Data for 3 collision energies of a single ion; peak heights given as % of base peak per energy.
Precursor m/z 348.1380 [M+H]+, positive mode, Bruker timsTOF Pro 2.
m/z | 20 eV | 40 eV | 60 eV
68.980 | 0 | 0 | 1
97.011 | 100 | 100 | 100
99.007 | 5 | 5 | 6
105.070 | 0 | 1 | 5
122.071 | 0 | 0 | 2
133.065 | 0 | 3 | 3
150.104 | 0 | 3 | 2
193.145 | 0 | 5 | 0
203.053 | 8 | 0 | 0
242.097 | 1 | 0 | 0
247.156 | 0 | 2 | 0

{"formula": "C17H21N3O3S", "smiles": "C(=O)(NC(N)=O)C(C)N(C)Cc1ccc(OCc2cccs2)cc1"}
